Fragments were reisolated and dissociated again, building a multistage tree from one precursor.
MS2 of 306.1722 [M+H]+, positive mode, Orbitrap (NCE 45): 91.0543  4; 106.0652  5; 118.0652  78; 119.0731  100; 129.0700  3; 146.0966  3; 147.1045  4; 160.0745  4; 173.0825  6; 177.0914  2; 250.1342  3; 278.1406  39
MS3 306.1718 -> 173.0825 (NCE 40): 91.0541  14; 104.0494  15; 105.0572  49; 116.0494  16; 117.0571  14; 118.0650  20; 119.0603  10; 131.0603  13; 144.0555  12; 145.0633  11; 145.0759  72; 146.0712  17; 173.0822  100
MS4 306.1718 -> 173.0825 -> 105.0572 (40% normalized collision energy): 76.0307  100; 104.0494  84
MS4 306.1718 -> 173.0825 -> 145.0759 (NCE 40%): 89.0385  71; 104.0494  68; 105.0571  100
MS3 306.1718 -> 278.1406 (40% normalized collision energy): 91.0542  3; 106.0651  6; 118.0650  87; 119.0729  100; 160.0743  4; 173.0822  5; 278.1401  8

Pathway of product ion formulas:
C18H20N5+ -(C9H11N)-> C9H9N4+ -(C2H2N3)-> C7H7N+
C18H20N5+ -(C9H11N)-> C9H9N4+ -(N2)-> C9H9N2+
C18H20N5+ -(C2H4)-> C16H16N5+
- Composition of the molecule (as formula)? C18H19N5
- Structural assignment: c1cc(NCc2ccc(C3CCC3)nc2)cc(-c2ncn[nH]2)c1
